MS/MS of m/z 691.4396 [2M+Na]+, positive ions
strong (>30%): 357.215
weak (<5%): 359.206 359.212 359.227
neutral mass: 334.2256
formula: C19H30N2O3
rdbe: 6
instrument: Bruker timsTOF Pro 2
collision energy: 20 eV
ccs: 254.7
